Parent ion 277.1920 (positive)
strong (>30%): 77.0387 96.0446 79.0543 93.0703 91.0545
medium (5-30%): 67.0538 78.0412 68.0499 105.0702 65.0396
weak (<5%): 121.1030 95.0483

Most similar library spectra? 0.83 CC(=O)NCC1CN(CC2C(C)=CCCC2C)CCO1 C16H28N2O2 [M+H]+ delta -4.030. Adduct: [M+H]+. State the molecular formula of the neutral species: C16H24N2O2. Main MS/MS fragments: 96.0446 C5H6NO+, 93.0703 C7H9+, 91.0545 C7H7+, 79.0543 C6H7+, 77.0387 C6H5+. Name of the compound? N-({bicyclo[2.2.2]oct-5-en-2-yl}methyl)-2-(6-oxopiperidin-3-yl)acetamide. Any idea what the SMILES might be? O=C1CCC(CC(=O)NCC2CC3C=CC2CC3)CN1. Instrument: Bruker timsTOF Pro 2. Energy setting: 60 eV. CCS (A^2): 173.7.
